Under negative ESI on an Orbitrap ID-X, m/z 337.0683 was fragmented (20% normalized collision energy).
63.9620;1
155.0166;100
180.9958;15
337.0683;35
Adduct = [M-H]-
Neutral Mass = 338.0759
Formula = C15H18N2O3S2
Precursor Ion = C15H17N2O3S2-
Smiles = CC(C)(C)c1csc(NC(=O)CS(=O)(=O)c2ccccc2)n1
